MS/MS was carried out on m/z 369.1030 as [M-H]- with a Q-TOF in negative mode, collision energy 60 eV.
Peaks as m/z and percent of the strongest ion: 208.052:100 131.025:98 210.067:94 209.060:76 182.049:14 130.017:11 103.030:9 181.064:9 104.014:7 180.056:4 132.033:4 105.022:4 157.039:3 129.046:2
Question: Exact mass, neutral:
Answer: 370.1100
Question: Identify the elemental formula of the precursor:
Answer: C18H17N4O3S-
Question: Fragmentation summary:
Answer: 210.067 C12H8N3O-, 208.052 C12H6N3O-, 180.056 C11H6N3-, 132.033 C7H4N2O-, 131.025 C7H3N2O-, 130.017 C7H2N2O-, 103.030 C6H3N2-
Question: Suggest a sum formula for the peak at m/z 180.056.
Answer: C11H6N3-
Question: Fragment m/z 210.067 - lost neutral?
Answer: C6H9NO2S
Question: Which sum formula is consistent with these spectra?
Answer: C18H18N4O3S
Question: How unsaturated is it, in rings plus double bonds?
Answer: 12
Question: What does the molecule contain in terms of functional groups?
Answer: aniline nitrogen; nitrile; sulfonamide; benzene ring; pyridine
Question: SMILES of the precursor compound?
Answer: CC(C)(C#N)CCS(=O)(=O)Nc1ccc2nc(-c3ccccn3)oc2c1
